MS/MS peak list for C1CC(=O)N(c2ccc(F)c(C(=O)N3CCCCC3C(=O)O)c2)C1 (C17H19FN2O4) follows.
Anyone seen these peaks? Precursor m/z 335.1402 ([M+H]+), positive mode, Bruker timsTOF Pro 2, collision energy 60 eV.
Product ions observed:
mz,abundance,assignment
83.0296,201,
103.0548,202,
109.0457,296,C7H6F+
122.0410,462,C7H5FN+
123.0484,256,C7H6FN+
130.0659,311,
135.0490,292,C8H6FN+
136.0560,149,C8H7FN+
150.0360,978,C8H5FNO+
150.0728,135,C9H9FN+
178.0673,999,C10H9FNO+
206.0619,481,C11H9FNO2+
